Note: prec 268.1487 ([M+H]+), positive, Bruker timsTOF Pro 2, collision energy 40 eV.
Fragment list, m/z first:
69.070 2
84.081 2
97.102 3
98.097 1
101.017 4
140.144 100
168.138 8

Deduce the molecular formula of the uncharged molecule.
C13H21N3OS
What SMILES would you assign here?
CCC1(C)CCCN(CC(=O)Nc2nccs2)C1
